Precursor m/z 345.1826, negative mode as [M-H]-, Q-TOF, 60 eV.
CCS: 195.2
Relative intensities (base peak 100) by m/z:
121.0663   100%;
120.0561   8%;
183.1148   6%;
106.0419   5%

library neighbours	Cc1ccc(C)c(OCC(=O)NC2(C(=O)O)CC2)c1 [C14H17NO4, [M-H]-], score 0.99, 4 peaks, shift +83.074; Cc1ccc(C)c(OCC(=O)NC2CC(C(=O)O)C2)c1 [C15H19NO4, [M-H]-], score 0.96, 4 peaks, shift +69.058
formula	C19H26N2O4
fragments	183.1148 C9H15N2O2-, 121.0663 C8H9O-, 106.0419 C7H6O-
rdbe	8
smiles	Cc1cc(C)cc(OCC(=O)N2CCN(C(C(=O)O)C3CC3)CC2)c1
